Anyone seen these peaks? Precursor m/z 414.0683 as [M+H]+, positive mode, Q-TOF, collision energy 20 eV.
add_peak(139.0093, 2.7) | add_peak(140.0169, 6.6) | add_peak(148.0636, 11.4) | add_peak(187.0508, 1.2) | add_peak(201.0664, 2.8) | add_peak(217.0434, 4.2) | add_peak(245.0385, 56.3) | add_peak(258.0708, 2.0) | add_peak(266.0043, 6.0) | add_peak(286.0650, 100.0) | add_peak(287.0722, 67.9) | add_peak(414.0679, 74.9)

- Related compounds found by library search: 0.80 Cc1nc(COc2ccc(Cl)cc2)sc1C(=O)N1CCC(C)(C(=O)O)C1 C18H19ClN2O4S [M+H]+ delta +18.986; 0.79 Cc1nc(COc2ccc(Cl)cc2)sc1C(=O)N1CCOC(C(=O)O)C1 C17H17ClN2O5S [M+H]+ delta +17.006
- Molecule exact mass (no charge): 413.0601
- Which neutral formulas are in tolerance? C14H20FNO8S2 (-1.0 ppm), C20H16ClN3O3S (+2.3 ppm), C13H17ClFN3O9 (-6.6 ppm), C14H21ClNO9P (-7.8 ppm); 240 CHNOPSFCl formulas within 10 ppm
- Formula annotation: C20H16ClN3O3S
- Structural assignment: Cc1nc(COc2ccc(Cl)cc2)sc1C(=O)N1CC(=O)Nc2ccccc21
